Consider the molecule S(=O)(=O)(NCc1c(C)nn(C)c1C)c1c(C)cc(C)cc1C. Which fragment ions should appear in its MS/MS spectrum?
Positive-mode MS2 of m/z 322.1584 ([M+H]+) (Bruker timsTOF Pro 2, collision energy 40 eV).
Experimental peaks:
strong (>30%): 123.092 111.092 119.086
medium (5-30%): 124.089 138.103 82.066 97.077 121.076
weak (<5%): 107.061 91.055 122.084 96.081 94.066 83.063
CCS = 176.2
